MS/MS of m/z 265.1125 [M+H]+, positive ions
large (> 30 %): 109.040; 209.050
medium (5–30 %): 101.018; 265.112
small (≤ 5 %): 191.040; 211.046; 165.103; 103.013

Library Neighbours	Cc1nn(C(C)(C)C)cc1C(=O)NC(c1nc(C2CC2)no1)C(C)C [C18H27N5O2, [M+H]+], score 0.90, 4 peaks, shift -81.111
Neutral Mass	264.1045
Formula	C12H16N4OS
Groups	amide, pyrazole, thiazole
Smiles	Cc1cc(C(=O)Nc2nccs2)nn1C(C)(C)C
Instrument	Bruker timsTOF Pro 2
Collision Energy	20/40/60 eV combined
Ccs	161.4
